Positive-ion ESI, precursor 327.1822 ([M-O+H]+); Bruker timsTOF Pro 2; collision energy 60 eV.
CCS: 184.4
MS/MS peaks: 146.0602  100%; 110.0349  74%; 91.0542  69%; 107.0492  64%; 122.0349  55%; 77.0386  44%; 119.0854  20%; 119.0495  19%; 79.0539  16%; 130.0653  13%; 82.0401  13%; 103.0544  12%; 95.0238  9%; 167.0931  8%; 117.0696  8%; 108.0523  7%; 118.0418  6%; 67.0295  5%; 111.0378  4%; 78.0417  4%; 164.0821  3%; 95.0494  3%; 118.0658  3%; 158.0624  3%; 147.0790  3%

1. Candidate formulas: C18H22N4O3 (+1.9 ppm), C14H30O7S (-4.1 ppm), C15H32ClO4P (-8.3 ppm), C16H32Cl2O3 (-8.8 ppm); 48 CHNOPSFCl formulas within 10 ppm
2. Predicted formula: C18H22N4O3
3. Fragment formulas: 146.0602 C9H8NO+, 130.0653 C9H8N+, 119.0495 C8H7O+, 117.0696 C9H9+, 103.0544 C8H7+, 91.0542 C7H7+, 79.0539 C6H7+, 77.0386 C6H5+
4. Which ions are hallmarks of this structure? 91.0542 = benzyl/tropylium, 77.0386 = phenyl
5. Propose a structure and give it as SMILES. CN(Cc1nccn1C)C(=O)C1COCC(=O)N1Cc1ccccc1
